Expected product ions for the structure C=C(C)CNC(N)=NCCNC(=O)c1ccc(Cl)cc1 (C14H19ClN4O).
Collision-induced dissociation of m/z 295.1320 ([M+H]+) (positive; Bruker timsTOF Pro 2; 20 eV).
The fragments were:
295.132:999 278.107:248 224.059:82 199.064:175 192.058:29 182.038:870 138.996:45 114.104:109 72.082:23
CCS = 174.8
